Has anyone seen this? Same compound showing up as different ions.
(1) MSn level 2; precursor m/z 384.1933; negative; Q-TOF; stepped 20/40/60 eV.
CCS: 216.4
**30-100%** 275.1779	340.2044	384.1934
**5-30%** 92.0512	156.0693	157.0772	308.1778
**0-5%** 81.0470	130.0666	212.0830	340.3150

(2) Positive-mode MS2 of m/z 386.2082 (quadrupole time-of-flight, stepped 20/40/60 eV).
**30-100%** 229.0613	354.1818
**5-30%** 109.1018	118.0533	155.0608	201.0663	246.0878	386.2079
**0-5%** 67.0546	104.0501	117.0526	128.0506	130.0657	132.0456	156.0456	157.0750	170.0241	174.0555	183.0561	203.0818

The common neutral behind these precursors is 385.2006 from 384.1933 as [M-H]-, 385.2009 from 386.2082 as [M+H]+.
Candidate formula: C21H27N3O4. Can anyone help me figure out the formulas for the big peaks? from the [M+H]+ precursor, 354.1818 C20H24N3O3+, 246.0878 C12H12N3O3+, 229.0613 C12H9N2O3+, 201.0663 C11H9N2O2+, 155.0608 C10H7N2+. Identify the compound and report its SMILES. COCCC1(CNC(=O)c2ccc(-n3ncc(C(=O)O)c3C)cc2)CCCC1.
